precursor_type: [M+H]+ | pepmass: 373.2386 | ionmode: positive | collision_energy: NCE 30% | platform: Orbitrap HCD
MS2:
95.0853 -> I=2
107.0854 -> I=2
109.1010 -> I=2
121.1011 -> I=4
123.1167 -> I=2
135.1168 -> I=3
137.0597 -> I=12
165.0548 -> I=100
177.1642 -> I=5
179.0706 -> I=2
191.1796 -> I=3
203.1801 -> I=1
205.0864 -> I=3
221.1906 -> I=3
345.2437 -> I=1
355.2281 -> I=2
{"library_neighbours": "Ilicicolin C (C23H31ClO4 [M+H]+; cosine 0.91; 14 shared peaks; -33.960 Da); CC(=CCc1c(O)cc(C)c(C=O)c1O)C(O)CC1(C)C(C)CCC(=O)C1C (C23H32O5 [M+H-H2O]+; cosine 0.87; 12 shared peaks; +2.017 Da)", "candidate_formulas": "C24H28N4 (-0.2 ppm), C11H27F3N10O (-2.2 ppm), C23H32O4 (+3.4 ppm), C21H34F2OS (+4.0 ppm), C13H30F2N6O4 (+4.5 ppm); 18 CHNOPSFCl formulas within 5 ppm", "formula": "C23H32O4", "smiles": "CC(=CCc1c(O)cc(C)c(C=O)c1O)CCC1(C)C(C)CCC(=O)C1C", "name": "LL-Z1272.Episilon"}
